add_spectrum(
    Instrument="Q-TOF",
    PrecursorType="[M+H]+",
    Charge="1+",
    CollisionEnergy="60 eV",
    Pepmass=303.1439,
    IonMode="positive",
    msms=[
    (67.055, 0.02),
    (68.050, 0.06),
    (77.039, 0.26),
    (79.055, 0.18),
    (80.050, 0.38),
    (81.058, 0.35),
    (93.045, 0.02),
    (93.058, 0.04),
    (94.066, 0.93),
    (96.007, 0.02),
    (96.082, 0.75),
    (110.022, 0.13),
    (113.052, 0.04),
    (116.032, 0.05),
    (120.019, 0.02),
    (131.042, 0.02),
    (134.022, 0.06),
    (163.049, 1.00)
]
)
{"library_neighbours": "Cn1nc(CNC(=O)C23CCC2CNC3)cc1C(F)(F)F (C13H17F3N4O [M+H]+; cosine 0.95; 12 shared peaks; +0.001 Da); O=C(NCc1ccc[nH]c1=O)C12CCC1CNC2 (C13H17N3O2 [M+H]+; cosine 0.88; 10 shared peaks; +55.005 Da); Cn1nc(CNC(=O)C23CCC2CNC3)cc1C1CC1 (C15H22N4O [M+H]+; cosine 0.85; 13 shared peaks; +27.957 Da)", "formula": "C13H17F3N4O", "fragments": "163.049 C6H6F3N2+, 96.082 C6H10N+, 79.055 C6H7+", "smiles": "Cn1nc(C(F)(F)F)cc1CNC(=O)C12CCC1CNC2"}
